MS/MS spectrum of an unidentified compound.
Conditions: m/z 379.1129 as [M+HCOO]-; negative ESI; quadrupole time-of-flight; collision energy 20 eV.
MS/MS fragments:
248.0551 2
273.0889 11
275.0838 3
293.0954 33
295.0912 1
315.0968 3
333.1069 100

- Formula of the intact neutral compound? C14H17F3N2O4
- Structure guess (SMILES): CCc1occ(C(F)(F)F)c1C(=O)N1CC(O)C(CC(N)=O)C1
